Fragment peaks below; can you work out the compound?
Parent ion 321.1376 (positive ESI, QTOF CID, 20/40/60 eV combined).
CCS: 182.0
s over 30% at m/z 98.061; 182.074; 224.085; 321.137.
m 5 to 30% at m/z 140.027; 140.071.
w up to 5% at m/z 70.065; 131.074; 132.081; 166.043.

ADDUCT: [M+H]+
FORMULA: C17H21ClN2O2
SMILES: CC1(C)CN(C(=O)CC2CCCC(=O)N2)c2cccc(Cl)c21
